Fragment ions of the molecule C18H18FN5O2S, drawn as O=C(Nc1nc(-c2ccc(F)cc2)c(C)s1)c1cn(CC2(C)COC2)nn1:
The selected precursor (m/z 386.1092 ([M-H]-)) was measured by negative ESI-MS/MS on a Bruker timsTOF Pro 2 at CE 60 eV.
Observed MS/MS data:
231.0392 12
214.0786 14
206.0317 27 C10H7FN2S-
205.0249 39 C10H6FN2S-
192.0287 10 C10H7FNS-
180.0284 24 C9H7FNS-
173.0520 55
172.0441 77
158.0407 100
138.0345 48
134.0721 19 C7H8N3-
134.0404 10
120.0247 22
118.0405 25 C6H4N3-
80.0512 10
65.0153 16
CCS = 204.4
